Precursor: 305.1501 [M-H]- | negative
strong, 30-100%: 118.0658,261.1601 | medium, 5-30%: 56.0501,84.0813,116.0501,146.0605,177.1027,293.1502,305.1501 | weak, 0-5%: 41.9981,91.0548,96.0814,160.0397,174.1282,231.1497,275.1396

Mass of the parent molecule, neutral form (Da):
306.1580
From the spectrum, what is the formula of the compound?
C16H22N2O4
Can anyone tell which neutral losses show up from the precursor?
CO2 (carbon dioxide) to 261.1601
Compound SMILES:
Cc1cccc(C(NC(=O)N(C)C2CCOCC2)C(=O)O)c1
Instrument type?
Orbitrap ID-X
Which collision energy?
stepped or merged NCE 15/20/60
